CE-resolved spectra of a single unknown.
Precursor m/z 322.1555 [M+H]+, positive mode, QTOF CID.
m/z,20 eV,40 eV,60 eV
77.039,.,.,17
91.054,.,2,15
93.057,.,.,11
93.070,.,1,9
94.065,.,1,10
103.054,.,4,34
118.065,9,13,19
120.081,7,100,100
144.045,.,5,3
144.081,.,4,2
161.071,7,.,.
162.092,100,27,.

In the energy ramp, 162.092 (C10H12NO+) starts as the base peak and 120.081 (C8H10N+) ends as it.
fragments	162.092 C10H12NO+, 120.081 C8H10N+, 118.065 C8H8N+, 103.054 C8H7+, 94.065 C6H8N+, 93.057 C6H7N+, 91.054 C7H7+, 77.039 C6H5+
formula	C19H19N3O2
name	N-[1-(3-acetamidophenyl)ethyl]-1H-indole-2-carboxamide
smiles	CC(=O)Nc1cccc(C(C)NC(=O)c2cc3ccccc3[nH]2)c1
